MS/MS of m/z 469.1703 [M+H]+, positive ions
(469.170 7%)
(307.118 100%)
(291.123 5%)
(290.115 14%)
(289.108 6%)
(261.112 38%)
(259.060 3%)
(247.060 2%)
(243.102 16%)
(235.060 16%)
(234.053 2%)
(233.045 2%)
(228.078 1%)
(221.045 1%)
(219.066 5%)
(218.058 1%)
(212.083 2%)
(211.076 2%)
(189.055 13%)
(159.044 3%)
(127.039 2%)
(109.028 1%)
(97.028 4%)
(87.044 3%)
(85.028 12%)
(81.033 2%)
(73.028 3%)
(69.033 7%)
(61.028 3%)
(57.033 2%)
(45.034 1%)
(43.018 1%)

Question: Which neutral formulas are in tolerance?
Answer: C22H28O11 (-0.3 ppm), C14H31F2N4O7PS (+2.4 ppm), C34H25Cl (-3.1 ppm); 151 CHNOPSFCl formulas within 5 ppm
Question: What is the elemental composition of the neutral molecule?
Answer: C22H28O11
Question: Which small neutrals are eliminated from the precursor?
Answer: C6H10O5 (an anhydrohexose) to 307.118
Question: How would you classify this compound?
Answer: 1-benzopyrans
Question: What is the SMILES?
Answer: COc1c2c(cc3oc(COC4OC(CO)C(O)C(O)C4O)cc(=O)c13)OC(C(C)(C)O)C2
Question: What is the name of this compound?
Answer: Prim-O-glucosylcimifugin
Question: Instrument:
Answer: Orbitrap ID-X
Question: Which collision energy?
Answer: NCE 45%
